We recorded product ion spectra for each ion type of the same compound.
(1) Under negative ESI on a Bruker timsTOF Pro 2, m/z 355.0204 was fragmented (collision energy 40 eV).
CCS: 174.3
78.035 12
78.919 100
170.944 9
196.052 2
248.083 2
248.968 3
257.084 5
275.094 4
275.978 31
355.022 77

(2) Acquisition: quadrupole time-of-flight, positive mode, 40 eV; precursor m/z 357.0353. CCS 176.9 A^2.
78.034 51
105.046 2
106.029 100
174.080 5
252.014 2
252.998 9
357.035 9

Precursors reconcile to 356.0277 from 355.0204 as [M-H]-; 356.0280 from 357.0353 as [M+H]+.
1. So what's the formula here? C16H13BrN4O
2. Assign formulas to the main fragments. from the [M+H]+ precursor, 106.029 C6H4NO+; 78.034 C5H4N+
3. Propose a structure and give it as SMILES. n1(-c2cccc(Br)c2)nc(C)cc1NC(=O)c1cccnc1
